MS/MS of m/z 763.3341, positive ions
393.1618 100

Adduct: [2M+Na]+
Formula: C21H26N2O2S
Instrument: Bruker timsTOF Pro 2
Collision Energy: stepped 20/40/60 eV
Ccs: 266.4
